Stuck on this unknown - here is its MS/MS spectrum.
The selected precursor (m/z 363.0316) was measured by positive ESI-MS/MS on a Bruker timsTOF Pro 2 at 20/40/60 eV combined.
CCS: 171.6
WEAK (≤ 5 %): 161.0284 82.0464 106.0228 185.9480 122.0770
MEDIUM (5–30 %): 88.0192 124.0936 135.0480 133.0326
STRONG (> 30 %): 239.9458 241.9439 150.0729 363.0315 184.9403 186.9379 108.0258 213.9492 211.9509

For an [M+H]+ ion, the uncharged species has mass 363.0316 - 1.0073 = 362.0243 Da.
Allowing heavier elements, C14H14BrF3N2O fits at +0.5 ppm (RDBE 7).
Reading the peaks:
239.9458 C9H4BrFNO+, loss of C5H11F2N
211.9509 C8H4BrFN+, loss of C6H11F2NO
161.0284 C9H4FNO+, loss of C5H11BrF2N
150.0729 C6H10F2NO+, loss of C8H5BrFN
135.0480 C8H6FN+, loss of C6H9BrF2NO
133.0326 C8H4FN+, loss of C6H11BrF2NO
124.0936 C5H12F2N+, loss of C9H3BrFNO
108.0258 C3H4F2NO+, loss of C11H11BrFN
88.0192 C3H3FNO+, loss of C11H12BrF2N
Parts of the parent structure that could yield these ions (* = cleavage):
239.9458 *C(=O)c1cc2c(F)cc(Br)cc2[nH]1
211.9509 *c1cc2c(F)cc(Br)cc2[nH]1
161.0284 *C(=O)c1cc2c(F)cc(*)cc2[nH]1
150.0729 *C(=O)N(CCC)CC(F)F
Confirmed: CCCN(CC(F)F)C(=O)c1cc2c(F)cc(Br)cc2[nH]1 (C14H14BrF3N2O).
